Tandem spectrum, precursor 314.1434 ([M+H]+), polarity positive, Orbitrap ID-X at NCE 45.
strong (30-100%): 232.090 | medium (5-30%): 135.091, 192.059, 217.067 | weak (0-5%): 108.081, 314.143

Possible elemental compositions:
C16H19N5S (0.0 ppm), C10H18F3N5O3 (-0.2 ppm), C12H22ClF2N3O2 (-2.4 ppm), C11H23NO9 (-3.7 ppm), C13H25F2NOS2 (+5.0 ppm); 17 CHNOPSFCl formulas within 5 ppm
What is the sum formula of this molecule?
C16H19N5S
Any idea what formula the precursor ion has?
C16H20N5S+
Label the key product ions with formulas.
232.090 C12H14N3S+; 217.067 C11H11N3S+; 192.059 C9H10N3S+; 135.091 C8H11N2+
Assigned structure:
CCc1cc2c(N3CC(Cn4cc(C)cn4)C3)ncnc2s1
